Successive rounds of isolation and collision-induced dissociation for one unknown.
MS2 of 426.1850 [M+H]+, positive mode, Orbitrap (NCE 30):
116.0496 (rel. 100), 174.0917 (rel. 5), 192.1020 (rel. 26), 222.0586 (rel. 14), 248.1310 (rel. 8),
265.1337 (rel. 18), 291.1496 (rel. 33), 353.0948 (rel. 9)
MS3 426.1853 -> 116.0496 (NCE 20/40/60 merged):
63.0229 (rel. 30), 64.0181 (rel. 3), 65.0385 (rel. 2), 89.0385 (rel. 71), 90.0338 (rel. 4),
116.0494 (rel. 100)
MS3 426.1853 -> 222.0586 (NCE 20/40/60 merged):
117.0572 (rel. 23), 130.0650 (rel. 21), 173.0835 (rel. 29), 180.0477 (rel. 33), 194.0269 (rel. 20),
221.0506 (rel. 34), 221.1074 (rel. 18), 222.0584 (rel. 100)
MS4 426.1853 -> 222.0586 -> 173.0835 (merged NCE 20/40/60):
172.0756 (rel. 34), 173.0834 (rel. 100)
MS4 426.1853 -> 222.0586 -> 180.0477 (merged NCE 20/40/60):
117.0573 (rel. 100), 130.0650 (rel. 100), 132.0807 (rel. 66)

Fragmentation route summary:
C23H28N3O3S+ -(C15H22N2O3S)-> C8H6N+
C23H28N3O3S+ -(C12H16N2O)-> C11H12NO2S+ -(HOS)-> C11H11NO+
C23H28N3O3S+ -(C12H16N2O)-> C11H12NO2S+ -(C2H2O)-> C9H10NOS+
1. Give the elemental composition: C23H27N3O3S
2. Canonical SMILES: CC(=O)N1CCCc2ccc(S(=O)(=O)N(Cc3ccc(C#N)cc3)CC(C)C)cc21
